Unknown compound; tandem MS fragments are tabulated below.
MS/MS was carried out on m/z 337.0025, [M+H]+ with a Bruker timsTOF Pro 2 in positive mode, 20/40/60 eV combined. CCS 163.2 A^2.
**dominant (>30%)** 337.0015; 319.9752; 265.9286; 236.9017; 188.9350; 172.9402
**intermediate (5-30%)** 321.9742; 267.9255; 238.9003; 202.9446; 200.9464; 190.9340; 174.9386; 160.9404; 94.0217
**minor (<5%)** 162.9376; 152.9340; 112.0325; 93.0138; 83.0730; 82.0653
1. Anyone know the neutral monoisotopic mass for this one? 335.9943
2. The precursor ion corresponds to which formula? C11H15BrFN2O2S+
3. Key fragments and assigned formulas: 319.9752 C11H12BrFNO2S+; 236.9017 C6H3BrFO2S+; 172.9402 C6H3BrF+
4. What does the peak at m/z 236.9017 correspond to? C6H3BrFO2S+
5. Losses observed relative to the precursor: H3N (ammonia) to 319.9752
6. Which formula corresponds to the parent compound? C11H14BrFN2O2S
7. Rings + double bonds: 5
8. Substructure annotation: primary amine; sulfonamide; benzene ring; piperidine; aryl fluoride; aryl bromide
9. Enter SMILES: NC1CCN(S(=O)(=O)c2ccc(F)cc2Br)CC1
